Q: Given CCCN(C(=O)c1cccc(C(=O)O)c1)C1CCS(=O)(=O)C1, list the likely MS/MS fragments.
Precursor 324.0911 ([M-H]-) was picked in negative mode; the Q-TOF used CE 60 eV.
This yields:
intense (30-100%): 63.9628 [O2S-]	90.9865 [C2H3O2S-]
moderate (5-30%): 77.0399 [C6H5-]	112.0769 [C6H10NO-]	119.0498	162.0910 [C10H12NO-]
faint (0-5%): 78.9857 [CH3O2S-]
Collision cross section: 180.3
